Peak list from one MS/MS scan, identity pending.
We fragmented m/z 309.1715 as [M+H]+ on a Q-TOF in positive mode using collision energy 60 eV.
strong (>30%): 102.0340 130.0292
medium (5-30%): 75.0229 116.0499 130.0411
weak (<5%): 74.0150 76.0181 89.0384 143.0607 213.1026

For [M+H]+ the neutral molecule weighs 309.1715 - 1.0073 = 308.1642.
Formula: C18H20N4O, +1.7 ppm, RDBE 11 (one of 24 candidates at 10 ppm).
Fragment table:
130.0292 C8H4NO+, loss of C10H17N3
116.0499 C8H6N+, loss of C10H15N3O
102.0340 C7H4N+, loss of C11H17N3O
75.0229 C6H3+, loss of C12H18N4O
Structural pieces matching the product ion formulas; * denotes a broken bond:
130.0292 *C(=O)c1cccc(C#N)c1
102.0340 *c1cccc(C#N)c1
75.0229 *c1cccc(*)c1
Our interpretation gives 3-{2-[(3,5-dimethyl-1H-pyrazol-1-yl)methyl]pyrrolidine-1-carbonyl}benzonitrile (C18H20N4O): Cc1cc(C)n(CC2CCCN2C(=O)c2cccc(C#N)c2)n1
